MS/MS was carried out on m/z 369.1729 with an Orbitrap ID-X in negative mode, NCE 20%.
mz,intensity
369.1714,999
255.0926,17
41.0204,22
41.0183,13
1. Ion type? [M-H]-
2. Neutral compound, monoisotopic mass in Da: 370.1805
3. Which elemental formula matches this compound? C20H23FN4O2
4. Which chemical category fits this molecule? Organoheterocyclic compounds > Indoles and derivatives > Indolines
5. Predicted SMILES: N(CCNCC)C(=O)c1c(C)[nH]c(C=C2C(=O)Nc3ccc(F)cc32)c1C
6. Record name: N-Desethyl Sunitinib
